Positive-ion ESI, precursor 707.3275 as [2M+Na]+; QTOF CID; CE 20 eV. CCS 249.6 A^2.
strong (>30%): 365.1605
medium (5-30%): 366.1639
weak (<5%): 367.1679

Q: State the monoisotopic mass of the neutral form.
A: 342.1692
Q: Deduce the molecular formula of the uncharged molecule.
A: C18H22N4O3
Q: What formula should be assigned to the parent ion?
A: C36H44N8NaO6+
